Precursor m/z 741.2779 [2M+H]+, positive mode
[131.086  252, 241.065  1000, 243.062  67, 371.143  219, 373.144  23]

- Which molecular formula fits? C20H22N2O3S
- Main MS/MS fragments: 131.086 C10H11+
- Contained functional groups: amide; aniline nitrogen; sulfonamide; benzene ring
- Enter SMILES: O=C(NC1(c2ccccc2)CCC1)c1ccc(N2CCCS2(=O)=O)cc1
- Which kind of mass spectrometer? Bruker timsTOF Pro 2
- Energy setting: 40 eV
- CCS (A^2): 260.5
